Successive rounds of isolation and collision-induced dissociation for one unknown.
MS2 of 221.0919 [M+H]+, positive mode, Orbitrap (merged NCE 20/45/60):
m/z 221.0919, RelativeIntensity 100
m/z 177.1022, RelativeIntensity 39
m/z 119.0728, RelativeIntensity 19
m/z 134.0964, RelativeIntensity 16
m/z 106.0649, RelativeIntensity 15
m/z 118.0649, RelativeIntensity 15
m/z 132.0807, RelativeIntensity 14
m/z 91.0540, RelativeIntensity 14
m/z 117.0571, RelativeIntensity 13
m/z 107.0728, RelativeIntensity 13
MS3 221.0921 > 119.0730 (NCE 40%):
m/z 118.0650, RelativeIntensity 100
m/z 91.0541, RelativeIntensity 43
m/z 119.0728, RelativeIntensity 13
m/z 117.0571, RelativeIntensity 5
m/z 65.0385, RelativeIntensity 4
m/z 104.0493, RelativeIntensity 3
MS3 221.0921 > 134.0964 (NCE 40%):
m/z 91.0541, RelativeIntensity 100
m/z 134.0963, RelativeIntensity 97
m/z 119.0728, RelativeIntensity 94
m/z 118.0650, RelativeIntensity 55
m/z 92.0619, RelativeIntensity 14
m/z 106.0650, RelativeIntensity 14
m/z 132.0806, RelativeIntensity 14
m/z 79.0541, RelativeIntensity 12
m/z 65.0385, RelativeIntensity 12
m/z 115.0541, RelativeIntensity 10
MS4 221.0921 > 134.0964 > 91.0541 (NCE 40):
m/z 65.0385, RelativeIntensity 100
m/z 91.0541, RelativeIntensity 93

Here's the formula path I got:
C11H13N2O3+ -(C3H4NO3)-> C8H9N+
C11H13N2O3+ -(C2HNO3)-> C9H12N+ -(C2H5N)-> C7H7+
{"formula": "C11H12N2O3", "smiles": "Cc1cc(C(=O)O)ccc1N1CCNC1=O", "name": "3-methyl-4-(2-oxoimidazolidin-1-yl)benzoic acid"}
